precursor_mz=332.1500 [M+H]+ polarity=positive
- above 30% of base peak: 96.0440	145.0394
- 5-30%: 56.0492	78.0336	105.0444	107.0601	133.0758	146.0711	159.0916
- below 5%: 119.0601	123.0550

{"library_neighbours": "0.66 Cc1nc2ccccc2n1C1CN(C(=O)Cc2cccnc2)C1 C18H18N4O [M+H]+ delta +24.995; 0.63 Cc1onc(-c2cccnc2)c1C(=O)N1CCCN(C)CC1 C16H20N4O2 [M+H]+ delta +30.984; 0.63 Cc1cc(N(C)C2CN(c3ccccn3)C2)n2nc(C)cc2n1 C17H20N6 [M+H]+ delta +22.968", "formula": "C19H17N5O", "groups": "benzene ring, pyridine, imidazole, pyrimidine", "smiles": "Cc1nc2ccccc2n1C1CN(c2cc(=O)n3ccccc3n2)C1", "instrument": "Orbitrap ID-X", "collision_energy": "60% (normalized)"}
